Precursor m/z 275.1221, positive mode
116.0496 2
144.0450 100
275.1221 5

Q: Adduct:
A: [M+H]+
Q: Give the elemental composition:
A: C15H18N2OS
Q: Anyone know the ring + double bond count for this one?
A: 8
Q: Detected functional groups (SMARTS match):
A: amide; thioether; benzene ring; indole
Q: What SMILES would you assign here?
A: c1cc(C(=O)N2CCSC(C)(C)C2)c2cc[nH]c2c1
Q: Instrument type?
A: Bruker timsTOF Pro 2
Q: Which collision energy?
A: 20 eV
Q: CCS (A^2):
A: 161.0
